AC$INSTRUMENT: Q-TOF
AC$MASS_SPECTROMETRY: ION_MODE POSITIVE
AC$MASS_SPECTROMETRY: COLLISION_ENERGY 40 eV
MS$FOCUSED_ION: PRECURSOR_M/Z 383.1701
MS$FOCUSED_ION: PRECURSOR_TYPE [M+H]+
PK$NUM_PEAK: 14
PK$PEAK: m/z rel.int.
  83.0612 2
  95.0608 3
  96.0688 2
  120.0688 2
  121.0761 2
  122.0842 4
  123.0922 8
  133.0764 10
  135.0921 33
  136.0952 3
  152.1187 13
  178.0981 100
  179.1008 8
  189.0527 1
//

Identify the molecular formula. C18H21F3N4O2
State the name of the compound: 3-(1-methyl-1H-imidazol-2-yl)-N-{2-[2-(trifluoromethoxy)phenyl]ethyl}pyrrolidine-1-carboxamide
Predicted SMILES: Cn1ccnc1C1CCN(C(=O)NCCc2ccccc2OC(F)(F)F)C1
